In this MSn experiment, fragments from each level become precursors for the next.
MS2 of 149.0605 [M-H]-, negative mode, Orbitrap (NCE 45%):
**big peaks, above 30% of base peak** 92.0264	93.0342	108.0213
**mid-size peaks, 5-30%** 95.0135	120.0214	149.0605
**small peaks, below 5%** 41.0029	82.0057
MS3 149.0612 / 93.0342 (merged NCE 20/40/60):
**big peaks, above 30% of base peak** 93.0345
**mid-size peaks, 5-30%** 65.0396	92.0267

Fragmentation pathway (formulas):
C9H9O2-, minus C3H4O gives C6H5O-
formula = C9H10O2
smiles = CCC(=O)c1ccc(O)cc1
name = 4'-Hydroxypropiophenone
